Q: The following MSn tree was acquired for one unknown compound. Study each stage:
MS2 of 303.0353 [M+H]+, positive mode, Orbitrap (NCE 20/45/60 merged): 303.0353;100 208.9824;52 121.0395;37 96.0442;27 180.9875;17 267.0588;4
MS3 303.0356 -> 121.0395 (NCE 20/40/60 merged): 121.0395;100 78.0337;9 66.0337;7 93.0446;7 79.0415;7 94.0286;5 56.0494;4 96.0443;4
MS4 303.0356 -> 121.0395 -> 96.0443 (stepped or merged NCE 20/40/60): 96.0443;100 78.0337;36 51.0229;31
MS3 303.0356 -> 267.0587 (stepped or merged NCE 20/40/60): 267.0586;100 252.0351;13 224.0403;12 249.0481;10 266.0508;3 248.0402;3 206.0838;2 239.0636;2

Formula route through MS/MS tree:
C15H12ClN2OS+ -(C9H7ClS)-> C6H5N2O+
C15H12ClN2OS+ -(ClH)-> C15H11N2OS+
Give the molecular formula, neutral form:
C15H11ClN2OS
Structural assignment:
c1cc2c(Cl)c(C(=O)Nc3cccnc3)sc2cc1C
